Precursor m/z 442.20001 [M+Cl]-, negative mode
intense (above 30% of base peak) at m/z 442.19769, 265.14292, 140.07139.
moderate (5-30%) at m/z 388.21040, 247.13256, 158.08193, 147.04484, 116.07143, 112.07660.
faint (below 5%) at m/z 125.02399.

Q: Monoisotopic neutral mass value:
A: 407.2308
Q: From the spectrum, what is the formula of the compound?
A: C22H33NO6
Q: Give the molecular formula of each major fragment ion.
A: 388.21040 C22H30NO5-; 265.14292 C15H21O4-; 247.13256 C15H19O3-; 158.08193 C7H12NO3-; 147.04484 C9H7O2-; 140.07139 C7H10NO2-; 116.07143 C5H10NO2-; 112.07660 C6H10NO-
Q: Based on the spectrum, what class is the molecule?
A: Organoheterocyclic compounds / Naphthofurans
Q: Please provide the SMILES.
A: CC(=O)NC(C(=O)OC1CCC(C)(C)C2CC=C3C(=O)OCC3(O)C12C)C(C)C
Q: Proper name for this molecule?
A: Berkedrimane B
Q: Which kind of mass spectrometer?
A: Orbitrap ID-X
Q: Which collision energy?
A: NCE 20/30/60 merged
